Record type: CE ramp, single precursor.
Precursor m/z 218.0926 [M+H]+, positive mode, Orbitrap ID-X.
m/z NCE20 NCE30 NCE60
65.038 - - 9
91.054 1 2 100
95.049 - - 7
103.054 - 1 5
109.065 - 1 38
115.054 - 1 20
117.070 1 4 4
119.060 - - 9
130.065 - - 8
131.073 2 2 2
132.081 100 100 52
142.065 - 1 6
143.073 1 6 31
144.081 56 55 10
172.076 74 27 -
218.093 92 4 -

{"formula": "C11H11N3O2", "name": "5-methyl-1-(3-methylphenyl)-1H-1,2,3-triazole-4-carboxylic acid", "smiles": "Cc1cccc(-n2nnc(C(=O)O)c2C)c1"}
